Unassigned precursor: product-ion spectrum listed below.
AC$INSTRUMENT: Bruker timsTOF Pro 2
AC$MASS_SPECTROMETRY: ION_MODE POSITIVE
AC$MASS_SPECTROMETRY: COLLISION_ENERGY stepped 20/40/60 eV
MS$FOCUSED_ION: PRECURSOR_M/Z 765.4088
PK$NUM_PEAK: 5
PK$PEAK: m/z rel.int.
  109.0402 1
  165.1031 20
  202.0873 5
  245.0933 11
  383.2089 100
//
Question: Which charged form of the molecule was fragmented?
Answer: [2M+H]+
Question: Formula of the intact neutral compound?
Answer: C21H26N4O3
Question: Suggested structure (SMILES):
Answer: Cc1c(C(=O)N2CCc3c(cccc3N3CCOC3=O)C2)cnn1CC(C)C
